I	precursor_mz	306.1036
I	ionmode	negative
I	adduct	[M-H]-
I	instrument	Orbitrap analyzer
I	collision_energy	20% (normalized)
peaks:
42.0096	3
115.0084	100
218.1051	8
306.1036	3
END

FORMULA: C13H17N5O2S
GROUPS: amide; thioether; benzene ring
SMILES: CCOc1ccc(NC(=O)C(C)Sc2nnnn2C)cc1
